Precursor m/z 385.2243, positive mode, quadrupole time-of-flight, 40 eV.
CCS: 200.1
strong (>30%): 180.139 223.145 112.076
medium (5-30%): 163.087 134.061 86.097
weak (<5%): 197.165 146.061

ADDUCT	[M+H]+
FORMULA	C21H28N4O3
SMILES	O=C(NCCc1noc2ccccc12)NC1CCC(C(=O)N2CCCCC2)C1
NAME	3-[2-(1,2-benzoxazol-3-yl)ethyl]-1-[(1S,3R)-3-(piperidine-1-carbonyl)cyclopentyl]urea
